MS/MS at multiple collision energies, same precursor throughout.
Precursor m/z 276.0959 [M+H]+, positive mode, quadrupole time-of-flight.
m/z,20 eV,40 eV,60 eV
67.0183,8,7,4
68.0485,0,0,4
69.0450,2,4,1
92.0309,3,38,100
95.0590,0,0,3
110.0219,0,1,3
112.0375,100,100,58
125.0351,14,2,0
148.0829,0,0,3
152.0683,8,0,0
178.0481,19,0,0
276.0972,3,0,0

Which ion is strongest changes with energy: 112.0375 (C3H5F3N+) at the low end, 92.0309 (C3H4F2N+) at the high end.
Q: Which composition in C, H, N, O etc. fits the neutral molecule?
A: C11H12F3N3O2
Q: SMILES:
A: C#CCCN(CC(F)(F)F)C(=O)Nc1conc1C
